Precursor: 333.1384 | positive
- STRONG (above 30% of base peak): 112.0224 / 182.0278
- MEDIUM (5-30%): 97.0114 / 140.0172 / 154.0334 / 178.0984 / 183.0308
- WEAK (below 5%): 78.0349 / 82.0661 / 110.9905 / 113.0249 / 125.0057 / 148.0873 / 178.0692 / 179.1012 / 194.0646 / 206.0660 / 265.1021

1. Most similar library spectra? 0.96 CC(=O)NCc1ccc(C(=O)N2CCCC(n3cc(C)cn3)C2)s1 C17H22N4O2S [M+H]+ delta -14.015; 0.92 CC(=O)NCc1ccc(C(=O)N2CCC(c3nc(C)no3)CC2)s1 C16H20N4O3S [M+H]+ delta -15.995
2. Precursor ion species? [M+H]+
3. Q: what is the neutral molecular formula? C16H20N4O2S
4. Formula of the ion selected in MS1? C16H21N4O2S+
5. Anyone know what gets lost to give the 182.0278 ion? C8H13N3
6. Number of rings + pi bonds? 9
7. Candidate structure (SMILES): CC(=O)NCc1ccc(C(=O)N2CCCC(n3cccn3)C2)s1
8. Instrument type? Bruker timsTOF Pro 2
9. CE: 40 eV
10. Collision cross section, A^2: 179.0
